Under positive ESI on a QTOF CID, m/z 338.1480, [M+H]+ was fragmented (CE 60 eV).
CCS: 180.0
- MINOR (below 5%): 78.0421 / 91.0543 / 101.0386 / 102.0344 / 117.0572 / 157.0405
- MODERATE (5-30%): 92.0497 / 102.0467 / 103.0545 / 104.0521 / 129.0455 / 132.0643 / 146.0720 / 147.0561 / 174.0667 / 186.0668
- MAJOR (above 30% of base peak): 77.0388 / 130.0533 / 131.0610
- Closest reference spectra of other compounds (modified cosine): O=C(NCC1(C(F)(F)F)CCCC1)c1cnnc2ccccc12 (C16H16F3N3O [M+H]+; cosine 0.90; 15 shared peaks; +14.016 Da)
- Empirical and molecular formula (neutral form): C17H18F3N3O
- Fragment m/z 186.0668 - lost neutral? C7H11F3
- Molecular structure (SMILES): O=C(NCC1CCCC(C(F)(F)F)C1)c1cnnc2ccccc12
